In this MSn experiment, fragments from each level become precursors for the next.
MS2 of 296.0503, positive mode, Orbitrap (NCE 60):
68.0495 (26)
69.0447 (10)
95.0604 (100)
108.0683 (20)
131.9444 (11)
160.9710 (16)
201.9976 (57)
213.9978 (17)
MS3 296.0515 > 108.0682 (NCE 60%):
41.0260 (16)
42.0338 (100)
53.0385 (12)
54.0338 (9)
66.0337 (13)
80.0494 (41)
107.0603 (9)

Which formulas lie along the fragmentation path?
C11H15BrN5+ -(C5H7BrN3)-> C6H8N2+
Adduct: [M+H]+
Formula: C11H14BrN5
Smiles: Cc1nc(C)c(Br)c(NCCc2ccn[nH]2)n1
